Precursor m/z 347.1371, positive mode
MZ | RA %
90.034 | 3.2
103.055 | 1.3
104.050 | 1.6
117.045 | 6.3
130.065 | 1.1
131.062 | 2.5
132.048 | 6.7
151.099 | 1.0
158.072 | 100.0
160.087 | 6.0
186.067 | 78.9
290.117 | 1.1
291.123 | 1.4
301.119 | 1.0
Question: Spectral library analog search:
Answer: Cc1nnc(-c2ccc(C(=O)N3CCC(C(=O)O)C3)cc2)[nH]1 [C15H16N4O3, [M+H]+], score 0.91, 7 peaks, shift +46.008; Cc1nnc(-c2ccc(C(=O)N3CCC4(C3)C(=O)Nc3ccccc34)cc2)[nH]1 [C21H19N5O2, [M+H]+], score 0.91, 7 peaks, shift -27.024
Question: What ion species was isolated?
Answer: [M+H]+
Question: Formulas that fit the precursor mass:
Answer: C12H26O9S (+0.2 ppm), C17H14N8O (+2.2 ppm), C12H27ClN2O5S (-8.9 ppm), C10H21ClF2N6O3 (-9.7 ppm); 77 CHNOPSFCl formulas within 10 ppm
Question: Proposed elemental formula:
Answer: C17H14N8O
Question: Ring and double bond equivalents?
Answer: 15
Question: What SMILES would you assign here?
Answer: Cc1nc(-c2cccc(C(=O)Nc3cccc(-c4nnn[nH]4)c3)c2)n[nH]1
Question: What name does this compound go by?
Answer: 3-(5-methyl-1H-1,2,4-triazol-3-yl)-N-[3-(1H-1,2,3,4-tetrazol-5-yl)phenyl]benzamide
Question: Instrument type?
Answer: Bruker timsTOF Pro 2
Question: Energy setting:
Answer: 40 eV
Question: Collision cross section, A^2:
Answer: 178.7
